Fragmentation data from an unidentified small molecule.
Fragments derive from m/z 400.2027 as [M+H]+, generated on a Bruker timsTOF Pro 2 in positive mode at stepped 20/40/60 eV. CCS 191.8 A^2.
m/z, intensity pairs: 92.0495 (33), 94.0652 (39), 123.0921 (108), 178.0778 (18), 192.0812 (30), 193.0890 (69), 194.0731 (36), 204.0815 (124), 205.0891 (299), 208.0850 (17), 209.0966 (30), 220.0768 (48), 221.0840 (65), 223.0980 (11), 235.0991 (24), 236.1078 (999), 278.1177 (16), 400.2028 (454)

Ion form [M+H]+; neutral M computed as 400.2027 - 1.0073 = 399.1954.
Accurate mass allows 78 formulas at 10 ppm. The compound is C25H25N3O2 (+1.9 ppm, 15 rings plus double bonds).
How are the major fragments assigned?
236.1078 C16H14NO+, loss of C9H12N2O
221.0840 C15H11NO+, loss of C10H15N2O
220.0768 C15H10NO+, loss of C10H16N2O
205.0891 C15H11N+, loss of C10H15N2O2
204.0815 C15H10N+, loss of C10H16N2O2
193.0890 C14H11N+, loss of C11H15N2O2
123.0921 C7H11N2+, loss of C18H15NO2
Putative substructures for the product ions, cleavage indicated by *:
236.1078 *Cc1c(-c2ccc(OC)cc2)[nH]c2ccccc12
221.0840 *c1c(-c2ccc(OC)cc2)[nH]c2ccccc12
220.0768 *c1c(-c2ccc(OC)cc2)[nH]c2ccccc12
205.0891 *Cc1c(-c2ccc(*)cc2)[nH]c2ccccc12
Identified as COc1ccc(-c2[nH]c3ccccc3c2CCC(=O)N(C)Cc2cccnc2)cc1 (molecular formula C25H25N3O2).
